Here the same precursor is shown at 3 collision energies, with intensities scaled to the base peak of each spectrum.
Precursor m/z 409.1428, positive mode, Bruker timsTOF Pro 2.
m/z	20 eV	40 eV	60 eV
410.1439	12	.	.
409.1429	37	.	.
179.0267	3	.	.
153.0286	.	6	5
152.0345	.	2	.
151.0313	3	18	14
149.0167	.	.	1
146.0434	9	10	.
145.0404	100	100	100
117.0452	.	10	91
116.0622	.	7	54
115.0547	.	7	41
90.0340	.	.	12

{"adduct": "[M+H]+", "fragments": "151.0313 C9H8Cl+; 145.0404 C8H5N2O+; 117.0452 C7H5N2+; 116.0622 C9H8+; 115.0547 C9H7+; 90.0340 C6H4N+", "formula": "C22H21ClN4O2", "smiles": "O=C(c1ccc2[nH]cnc2c1)N1CCN(C(=O)C2(c3cccc(Cl)c3)CC2)CC1", "name": "5-{4-[1-(3-chlorophenyl)cyclopropanecarbonyl]piperazine-1-carbonyl}-1H-1,3-benzodiazole"}
